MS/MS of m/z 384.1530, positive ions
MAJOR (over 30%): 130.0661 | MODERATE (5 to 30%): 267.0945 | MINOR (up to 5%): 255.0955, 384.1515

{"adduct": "[M+H]+", "candidate_formulas": "C17H31Cl2NO2S (+1.2 ppm), C21H19F2N3O2 (+3.1 ppm), C13H18F5N7O (-9.3 ppm); 99 CHNOPSFCl formulas within 10 ppm", "formula": "C21H19F2N3O2", "precursor_ion": "C21H20F2N3O2+", "groups": "amide; lactam; benzene ring; indole; aryl fluoride", "smiles": "CN(Cc1cc2ccccc2[nH]1)C(=O)C1CC(=O)N(c2c(F)cccc2F)C1", "name": "1-(2,6-difluorophenyl)-N-[(1H-indol-2-yl)methyl]-N-methyl-5-oxopyrrolidine-3-carboxamide", "instrument": "Bruker timsTOF Pro 2", "collision_energy": "20 eV", "ccs": "181.3"}
